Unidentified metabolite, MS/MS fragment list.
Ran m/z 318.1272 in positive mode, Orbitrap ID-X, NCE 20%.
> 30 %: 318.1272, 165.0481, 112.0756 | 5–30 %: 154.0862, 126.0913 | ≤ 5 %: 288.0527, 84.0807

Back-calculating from [M+H]+, 318.1272 - 1.0073 yields a neutral mass of 317.1199 Da.
Filtering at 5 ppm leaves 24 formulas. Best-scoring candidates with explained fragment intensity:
C16H19N3O2S +0.4 ppm, 99%
C15H21ClFNO3 +1.7 ppm, 58%
C14H21FNO4P +2.2 ppm, 58%
C13H20FN3O3S -3.2 ppm, 99%
C13H17F2N3O4 +3.8 ppm, 58%
Result: C16H19N3O2S (+0.4 ppm, RDBE 9). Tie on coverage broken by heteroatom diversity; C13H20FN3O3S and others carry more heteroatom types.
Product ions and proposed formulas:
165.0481 C8H9N2S+, loss of C8H11NO2
154.0862 C8H12NO2+, loss of C8H8N2S
126.0913 C7H12NO+, loss of C9H8N2OS
112.0756 C6H10NO+, loss of C10H10N2OS
Cleaved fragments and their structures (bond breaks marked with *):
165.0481 *Nc1nc2c(C)cccc2s1
154.0862 *C(=O)C1CCN(C(C)=O)CC1
126.0913 *C1CCN(C(C)=O)CC1
Pretty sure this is 1-acetyl-N-(4-methyl-1,3-benzothiazol-2-yl)piperidine-4-carboxamide, C16H19N3O2S, SMILES C1(C(=O)Nc2nc3c(C)cccc3s2)CCN(C(C)=O)CC1.
